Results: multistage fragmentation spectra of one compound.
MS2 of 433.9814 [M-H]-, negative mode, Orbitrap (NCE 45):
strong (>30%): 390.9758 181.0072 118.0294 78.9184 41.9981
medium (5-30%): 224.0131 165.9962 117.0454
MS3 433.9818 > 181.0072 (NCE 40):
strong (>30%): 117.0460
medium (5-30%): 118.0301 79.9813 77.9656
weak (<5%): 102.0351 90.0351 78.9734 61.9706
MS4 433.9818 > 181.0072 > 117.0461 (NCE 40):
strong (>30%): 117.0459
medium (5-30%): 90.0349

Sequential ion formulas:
C17H13BrN3O4S- -(C10H8BrNO2)-> C7H5N2O2S- -(O2S)-> C7H5N2-
FORMULA	C17H14BrN3O4S
SMILES	Cc1cc(Br)ccc1CC(=O)NS(=O)(=O)c1cccc(-c2nnco2)c1
